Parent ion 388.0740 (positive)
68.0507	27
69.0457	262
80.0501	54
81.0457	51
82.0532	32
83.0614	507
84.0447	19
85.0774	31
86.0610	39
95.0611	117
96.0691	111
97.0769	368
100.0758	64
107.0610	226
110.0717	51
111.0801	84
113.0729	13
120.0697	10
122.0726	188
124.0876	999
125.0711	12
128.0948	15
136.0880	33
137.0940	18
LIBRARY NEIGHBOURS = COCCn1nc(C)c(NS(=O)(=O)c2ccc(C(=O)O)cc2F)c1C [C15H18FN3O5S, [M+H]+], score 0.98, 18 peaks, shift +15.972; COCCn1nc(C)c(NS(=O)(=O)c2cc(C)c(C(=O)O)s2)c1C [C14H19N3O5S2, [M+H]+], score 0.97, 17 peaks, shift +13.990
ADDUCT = [M+H]+
NEUTRAL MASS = 387.0656
CANDIDATE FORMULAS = C10H13ClF3N7O4 (-0.6 ppm), C11H17ClF2N5O4P (-1.9 ppm), C15H18ClN3O5S (+3.0 ppm), C10H20F3NO7S2 (+8.8 ppm); 181 CHNOPSFCl formulas within 10 ppm
FORMULA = C15H18ClN3O5S
SMILES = COCCn1nc(C)c(NS(=O)(=O)c2ccc(C(=O)O)c(Cl)c2)c1C
INSTRUMENT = Bruker timsTOF Pro 2
COLLISION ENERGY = 60 eV
CCS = 186.7
